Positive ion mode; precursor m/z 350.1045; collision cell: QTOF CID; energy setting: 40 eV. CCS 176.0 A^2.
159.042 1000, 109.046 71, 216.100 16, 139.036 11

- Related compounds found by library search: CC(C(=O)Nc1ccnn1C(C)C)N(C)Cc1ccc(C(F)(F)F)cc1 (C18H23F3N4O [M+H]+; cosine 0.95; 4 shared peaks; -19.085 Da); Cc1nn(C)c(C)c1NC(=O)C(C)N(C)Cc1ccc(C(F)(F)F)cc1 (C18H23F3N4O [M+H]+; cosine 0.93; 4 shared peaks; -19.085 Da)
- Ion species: [M+H]+
- Formula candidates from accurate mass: C15H18F3NO3S (+3.7 ppm), C15H13F2N5O3 (-4.1 ppm), C8H22Cl2N7O2P (+6.5 ppm); 84 CHNOPSFCl formulas within 10 ppm
- Neutral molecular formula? C15H18F3NO3S
- Formula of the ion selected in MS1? C15H19F3NO3S+
- Assign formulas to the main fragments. 159.042 C8H6F3+
- Structure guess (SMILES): FC(F)(F)c1ccc(CN(C(=O)C(C)S(C)(=O)=O)C2CC2)cc1
- Known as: N-cyclopropyl-2-methanesulfonyl-N-{[4-(trifluoromethyl)phenyl]methyl}propanamide
